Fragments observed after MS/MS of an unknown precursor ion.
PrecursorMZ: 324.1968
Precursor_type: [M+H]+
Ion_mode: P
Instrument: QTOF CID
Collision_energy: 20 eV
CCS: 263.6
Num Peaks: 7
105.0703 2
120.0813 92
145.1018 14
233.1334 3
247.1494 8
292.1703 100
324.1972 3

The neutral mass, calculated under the [M+H]+ assumption, is 324.1968 - 1.0073 = 323.1895 Da.
21 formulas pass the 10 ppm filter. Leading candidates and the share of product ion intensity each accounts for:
C21H25NO2 +3.1 ppm, 100%
C14H22FN7O +7.8 ppm, 54%
C16H23F2N5 -8.1 ppm, 54%
m/z 292.1703 -> C20H22NO+ (from C21H25NO2); no match within C16H23F2N5.
Note: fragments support C21H25NO2 best. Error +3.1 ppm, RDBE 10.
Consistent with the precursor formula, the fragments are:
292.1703 C20H22NO+, loss of methanol (CH4O)
145.1018 C11H13+, loss of C10H13NO2
120.0813 C8H10N+, loss of C13H16O2
Give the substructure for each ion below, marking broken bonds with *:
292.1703 *Cc1ccccc1CNC(=O)Cc1ccc2c(c1)CCCC2
145.1018 *Cc1ccc2c(c1)CCCC2
120.0813 *Cc1ccccc1CN*
Conclusion: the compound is COCc1ccccc1CNC(=O)Cc1ccc2c(c1)CCCC2, formula C21H25NO2.
